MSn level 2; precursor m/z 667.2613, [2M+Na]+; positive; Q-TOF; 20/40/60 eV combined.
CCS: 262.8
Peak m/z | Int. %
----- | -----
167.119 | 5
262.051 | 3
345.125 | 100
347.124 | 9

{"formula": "C16H22N2O3S", "smiles": "Cc1ccc(S(=O)(=O)CC(C)NC(=O)NC2CC=CC2)cc1"}
